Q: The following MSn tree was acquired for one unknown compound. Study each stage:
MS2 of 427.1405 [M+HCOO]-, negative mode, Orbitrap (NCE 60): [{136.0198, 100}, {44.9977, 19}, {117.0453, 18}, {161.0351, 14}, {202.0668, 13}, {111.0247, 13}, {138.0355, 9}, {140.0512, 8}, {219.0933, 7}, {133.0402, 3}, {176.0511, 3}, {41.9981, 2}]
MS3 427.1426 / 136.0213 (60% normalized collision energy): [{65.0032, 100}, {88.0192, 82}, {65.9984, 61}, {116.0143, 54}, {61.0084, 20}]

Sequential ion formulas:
C21H20FN4O5-, minus C14H17N3O4 gives C7H3FNO-
Q: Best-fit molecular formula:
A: C20H19FN4O3
Q: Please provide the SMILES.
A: c1cc2c(C3CCN(C(=O)CNC(=O)c4cccnc4)CC3)noc2cc1F
